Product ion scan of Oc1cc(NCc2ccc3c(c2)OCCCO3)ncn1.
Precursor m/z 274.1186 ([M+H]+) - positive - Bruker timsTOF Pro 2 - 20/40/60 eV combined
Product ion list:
abundant [above 30% of base peak]:
135.045 163.076 274.120
less abundant [5-30%]:
77.039 123.045
low abundance [below 5%]:
79.055 91.055 105.034 107.050 115.055 117.071
